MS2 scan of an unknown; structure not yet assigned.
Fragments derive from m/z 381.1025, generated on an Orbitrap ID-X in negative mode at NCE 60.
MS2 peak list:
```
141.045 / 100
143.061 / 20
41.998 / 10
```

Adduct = [M-H]-
Formula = C19H18N4O3S
Smiles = c1cccc2c1N(S(=O)(=O)c1cnn(-c3ccccc3)c1)CCC2C(N)=O
